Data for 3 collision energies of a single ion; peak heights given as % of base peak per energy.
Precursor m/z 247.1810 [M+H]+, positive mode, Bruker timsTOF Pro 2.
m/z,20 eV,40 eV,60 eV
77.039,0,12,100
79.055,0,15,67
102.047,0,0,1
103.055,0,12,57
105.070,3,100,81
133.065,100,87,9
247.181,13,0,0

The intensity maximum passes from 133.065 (C9H9O+) at low energy to 77.039 (C6H5+) at high energy.
Formula	C15H22N2O
Smiles	CNCC1CCN(C(=O)c2ccc(C)cc2C)C1
